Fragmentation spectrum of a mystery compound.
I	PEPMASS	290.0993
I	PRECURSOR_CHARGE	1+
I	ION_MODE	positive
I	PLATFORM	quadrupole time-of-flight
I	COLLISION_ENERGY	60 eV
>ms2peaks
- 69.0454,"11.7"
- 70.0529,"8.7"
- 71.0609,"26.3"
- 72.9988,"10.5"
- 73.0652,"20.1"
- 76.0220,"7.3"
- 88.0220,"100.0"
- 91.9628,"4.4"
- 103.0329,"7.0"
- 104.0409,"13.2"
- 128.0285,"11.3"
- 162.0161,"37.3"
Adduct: [M+H]+
Neutral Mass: 289.0919
Precursor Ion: C11H20N3O2S2+
Fragments: 162.0161 C4H8N3S2+, 128.0285 C4H6N3S+
Formula: C11H19N3O2S2
Rdbe: 4
Groups: ester; methoxy; thioether
Smiles: COC(=O)C(Sc1nnc(N(C)C)s1)C(C)(C)C
